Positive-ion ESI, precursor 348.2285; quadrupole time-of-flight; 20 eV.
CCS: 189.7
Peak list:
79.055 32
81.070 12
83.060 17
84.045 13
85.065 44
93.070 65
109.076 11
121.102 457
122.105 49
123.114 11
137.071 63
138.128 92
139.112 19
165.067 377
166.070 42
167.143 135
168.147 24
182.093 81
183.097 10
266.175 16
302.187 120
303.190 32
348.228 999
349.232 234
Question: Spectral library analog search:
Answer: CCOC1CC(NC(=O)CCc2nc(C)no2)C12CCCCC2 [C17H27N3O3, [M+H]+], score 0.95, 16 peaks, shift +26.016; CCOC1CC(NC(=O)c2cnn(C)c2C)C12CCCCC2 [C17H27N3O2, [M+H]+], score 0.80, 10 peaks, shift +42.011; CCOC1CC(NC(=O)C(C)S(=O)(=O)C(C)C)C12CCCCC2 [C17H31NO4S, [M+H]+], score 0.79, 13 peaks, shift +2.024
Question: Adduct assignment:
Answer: [M+H]+
Question: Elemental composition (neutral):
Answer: C19H29N3O3
Question: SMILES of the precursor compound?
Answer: CCOC1CC(NC(=O)CCc2nc(C3CC3)no2)C12CCCCC2
